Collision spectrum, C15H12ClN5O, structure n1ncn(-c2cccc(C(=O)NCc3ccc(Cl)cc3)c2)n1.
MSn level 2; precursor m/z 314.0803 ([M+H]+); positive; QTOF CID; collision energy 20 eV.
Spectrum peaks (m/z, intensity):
**30-100%** 125.0157 [C7H6Cl+]
**5-30%** 119.0609 145.0396 314.0835
**0-5%** 120.0584
CCS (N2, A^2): 186.8
